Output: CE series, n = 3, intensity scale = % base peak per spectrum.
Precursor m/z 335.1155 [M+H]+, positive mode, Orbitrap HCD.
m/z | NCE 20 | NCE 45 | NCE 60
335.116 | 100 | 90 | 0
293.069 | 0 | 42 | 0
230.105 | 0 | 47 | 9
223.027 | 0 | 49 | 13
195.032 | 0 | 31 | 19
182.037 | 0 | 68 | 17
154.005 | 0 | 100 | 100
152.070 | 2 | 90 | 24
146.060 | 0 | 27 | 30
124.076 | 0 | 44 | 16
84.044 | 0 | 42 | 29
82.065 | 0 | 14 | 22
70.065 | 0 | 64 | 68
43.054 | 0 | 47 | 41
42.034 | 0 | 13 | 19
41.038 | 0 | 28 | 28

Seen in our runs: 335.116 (C17H20ClN2O3+) tops the low-energy scan, 154.005 (C7H5ClNO+) tops the high-energy scan.
fragments	293.069 C14H14ClN2O3+; 230.105 C13H14N2O2+; 223.027 C10H8ClN2O2+; 182.037 C9H9ClNO+; 154.005 C7H5ClNO+; 152.070 C8H10NO2+; 146.060 C9H8NO+; 124.076 C7H10NO+
formula	C17H19ClN2O3
smiles	c1ccc2c(c1Cl)OC(C)CN2C(=O)c1oc(C(C)C)nc1C
name	8-chloro-2-methyl-4-[4-methyl-2-(propan-2-yl)-1,3-oxazole-5-carbonyl]-3,4-dihydro-2H-1,4-benzoxazine
